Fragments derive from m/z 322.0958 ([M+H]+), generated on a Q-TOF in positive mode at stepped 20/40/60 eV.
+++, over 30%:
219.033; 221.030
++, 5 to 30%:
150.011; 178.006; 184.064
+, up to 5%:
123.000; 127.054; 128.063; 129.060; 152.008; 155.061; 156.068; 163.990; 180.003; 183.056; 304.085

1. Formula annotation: C15H16ClN3O3
2. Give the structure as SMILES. CC(CNC(=O)c1cn(C)nc1-c1ccccc1Cl)C(=O)O
